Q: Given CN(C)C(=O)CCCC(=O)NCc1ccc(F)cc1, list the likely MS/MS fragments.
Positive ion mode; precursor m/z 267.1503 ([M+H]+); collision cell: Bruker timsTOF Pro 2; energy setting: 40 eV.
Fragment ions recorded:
> 72.045 11 (C3H6NO+)
> 83.029 3
> 109.046 100 (C7H6F+)
> 114.091 52 (C6H12NO+)
> 142.087 9 (C7H12NO2+)
Ion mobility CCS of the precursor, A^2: 165.1
